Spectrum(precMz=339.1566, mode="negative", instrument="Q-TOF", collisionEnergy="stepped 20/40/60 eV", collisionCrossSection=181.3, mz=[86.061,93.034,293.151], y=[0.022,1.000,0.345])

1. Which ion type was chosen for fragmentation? [M+HCOO]-
2. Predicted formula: C15H22N2O4
3. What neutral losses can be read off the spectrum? CH2O2 (formic acid from the adduct) to 293.151
4. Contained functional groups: alcohol; urea; benzene ring; morpholine
5. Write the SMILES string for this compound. CC(CNC(=O)N1CCOC(CO)C1)Oc1ccccc1
